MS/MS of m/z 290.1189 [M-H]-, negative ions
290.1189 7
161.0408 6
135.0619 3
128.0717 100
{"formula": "C16H18FNO3", "rdbe": "8", "smiles": "O=C(O)C1CCN(C(=O)CC=Cc2cccc(F)c2)CC1", "instrument": "Bruker timsTOF Pro 2", "collision_energy": "20/40/60 eV combined", "ccs": "189.8"}
